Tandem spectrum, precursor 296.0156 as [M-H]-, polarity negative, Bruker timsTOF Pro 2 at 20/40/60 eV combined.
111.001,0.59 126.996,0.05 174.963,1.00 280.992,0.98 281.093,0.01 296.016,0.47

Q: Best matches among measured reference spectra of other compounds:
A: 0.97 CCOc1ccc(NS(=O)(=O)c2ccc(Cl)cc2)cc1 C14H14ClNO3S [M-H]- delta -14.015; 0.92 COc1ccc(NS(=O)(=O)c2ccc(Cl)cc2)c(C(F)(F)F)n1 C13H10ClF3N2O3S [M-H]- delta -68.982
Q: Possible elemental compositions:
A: C13H12ClNO3S (+0.8 ppm), C9H2F3N7O2 (+2.3 ppm), C13H10Cl2FN3 (-2.4 ppm), C9H13FNO5PS (-2.5 ppm), C8H13Cl2N5OS (+3.7 ppm); 60 CHNOPSFCl formulas within 10 ppm
Q: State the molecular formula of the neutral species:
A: C13H12ClNO3S
Q: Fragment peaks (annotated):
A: 280.992 C12H8ClNO3S-; 174.963 C6H4ClO2S-; 111.001 C6H4Cl-
Q: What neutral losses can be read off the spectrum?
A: CH3 (a methyl radical) to 280.992
Q: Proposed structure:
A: c1cc(NS(=O)(=O)c2ccc(Cl)cc2)ccc1OC
